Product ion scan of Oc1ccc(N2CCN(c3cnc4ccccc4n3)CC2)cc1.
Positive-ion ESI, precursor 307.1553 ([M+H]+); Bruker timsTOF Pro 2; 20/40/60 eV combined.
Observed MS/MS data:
```text
102.0345 [11]
129.0455 [25]
134.0607 [9]
136.0764 [18]
145.0768 [12]
172.0878 [100]
198.1035 [11]
307.1563 [69]
```
